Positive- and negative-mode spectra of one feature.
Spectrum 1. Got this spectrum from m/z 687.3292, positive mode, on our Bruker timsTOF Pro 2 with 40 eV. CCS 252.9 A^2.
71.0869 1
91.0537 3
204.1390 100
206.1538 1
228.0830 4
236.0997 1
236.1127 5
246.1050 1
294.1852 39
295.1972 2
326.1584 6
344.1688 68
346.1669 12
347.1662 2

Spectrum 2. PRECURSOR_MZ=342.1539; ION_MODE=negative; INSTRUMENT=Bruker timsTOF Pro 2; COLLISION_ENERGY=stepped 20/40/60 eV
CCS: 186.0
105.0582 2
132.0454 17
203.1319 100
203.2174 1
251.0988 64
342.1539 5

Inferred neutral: 343.1610 from 687.3292 as [2M+H]+, 343.1612 from 342.1539 as [M-H]-
formula	C20H25NO2S
fragments	from the [2M+H]+ precursor, 344.1688 C20H26NO2S+, 326.1584 C20H24NOS+, 228.0830 C14H14NS+, 204.1390 C13H18NO+, 91.0537 C7H7+
smiles	O=S(Cc1ccccc1)Cc1cccc(NC(=O)C(C)(C)CC)c1
